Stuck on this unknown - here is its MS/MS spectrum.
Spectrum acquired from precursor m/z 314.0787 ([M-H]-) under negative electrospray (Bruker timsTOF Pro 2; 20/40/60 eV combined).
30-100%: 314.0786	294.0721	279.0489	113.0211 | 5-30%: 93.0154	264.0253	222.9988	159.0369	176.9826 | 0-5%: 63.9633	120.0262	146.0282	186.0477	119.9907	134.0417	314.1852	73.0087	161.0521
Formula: C13H15F2N3O2S
Groups: sulfonamide; benzene ring; pyrazole; aryl fluoride
Smiles: CC(C)c1nn(C)cc1NS(=O)(=O)c1ccc(F)cc1F
